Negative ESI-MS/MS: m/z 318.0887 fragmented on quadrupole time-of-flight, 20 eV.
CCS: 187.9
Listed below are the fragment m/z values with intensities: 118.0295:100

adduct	[M-H]-
neutral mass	319.0957
candidate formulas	C11H18F4NO3P (-0.2 ppm), C18H13N3O3 (+0.9 ppm), C8H14ClF4N7 (+7.7 ppm); 63 CHNOPSFCl formulas within 10 ppm
formula	C18H13N3O3
precursor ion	C18H12N3O3-
smiles	N#Cc1cccc(OCc2ccoc2C(=O)Nc2ccncc2)c1
